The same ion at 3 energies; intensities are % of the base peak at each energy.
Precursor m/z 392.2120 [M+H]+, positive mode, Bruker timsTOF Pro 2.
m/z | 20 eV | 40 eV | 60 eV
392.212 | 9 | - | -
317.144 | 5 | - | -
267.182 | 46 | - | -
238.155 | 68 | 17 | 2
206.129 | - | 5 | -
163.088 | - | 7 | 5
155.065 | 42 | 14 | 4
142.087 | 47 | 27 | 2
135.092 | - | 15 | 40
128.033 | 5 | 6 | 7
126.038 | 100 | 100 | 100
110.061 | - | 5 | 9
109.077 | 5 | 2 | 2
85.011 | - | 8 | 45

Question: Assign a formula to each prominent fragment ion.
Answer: 267.182 C13H23N4O2+; 238.155 C12H20N3O2+; 155.065 C7H11N2S+; 142.087 C7H12NO2+; 135.092 C8H11N2+; 126.038 C6H8NS+
Question: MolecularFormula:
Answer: C19H29N5O2S
Question: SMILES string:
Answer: C(NCC1CC(=O)N(CCOC)C1c1cnn(C)c1C)c1sc(C)nc1C
